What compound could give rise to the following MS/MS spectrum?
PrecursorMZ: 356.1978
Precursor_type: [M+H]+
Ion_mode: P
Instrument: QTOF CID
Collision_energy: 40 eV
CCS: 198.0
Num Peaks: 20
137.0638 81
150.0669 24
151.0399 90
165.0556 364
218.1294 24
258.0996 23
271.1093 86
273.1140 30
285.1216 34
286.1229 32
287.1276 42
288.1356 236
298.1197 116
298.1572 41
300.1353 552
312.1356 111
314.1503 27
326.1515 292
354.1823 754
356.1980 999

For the [M+H]+ case the neutral comes to 356.1978 - 1.0073 = 355.1905 Da.
Candidates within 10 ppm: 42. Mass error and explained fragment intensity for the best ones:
C12H27ClFN7O2 +1.8 ppm, 89%
C11H27FN7O3P +2.3 ppm, 90%
C20H25N3O3 +2.6 ppm, 89%
C18H27F2N3S +3.2 ppm, 75%
C10H23F2N9O3 +3.7 ppm, 75%
Rather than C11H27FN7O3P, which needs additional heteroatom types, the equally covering C20H25N3O3 is selected (+2.6 ppm, RDBE 10).
Formulas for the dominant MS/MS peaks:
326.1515 C18H20N3O3+, loss of C2H6
312.1356 C17H18N3O3+, loss of C3H8
300.1353 C16H18N3O3+, loss of C4H8
298.1197 C16H16N3O3+, loss of C4H10
288.1356 C15H18N3O3+, loss of C5H8
287.1276 C15H17N3O3+, loss of C5H9
271.1093 C15H15N2O3+, loss of piperidine (C5H11N)
165.0556 C9H9O3+, loss of C11H17N3
151.0399 C8H7O3+, loss of C12H19N3
Our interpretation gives 3,5-dimethoxy-N-[5-methyl-6-(piperidin-1-yl)pyridin-3-yl]benzamide (C20H25N3O3): C1CCCN(c2ncc(NC(=O)c3cc(OC)cc(OC)c3)cc2C)C1
